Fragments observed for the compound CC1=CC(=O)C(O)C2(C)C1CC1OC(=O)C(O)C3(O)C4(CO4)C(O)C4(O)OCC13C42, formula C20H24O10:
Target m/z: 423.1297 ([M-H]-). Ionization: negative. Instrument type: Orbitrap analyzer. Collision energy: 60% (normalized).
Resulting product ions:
over 30%	135.0444 / 137.0601 / 241.0862 / 257.0811 / 269.0810 / 283.0969 / 285.0761 / 297.0758
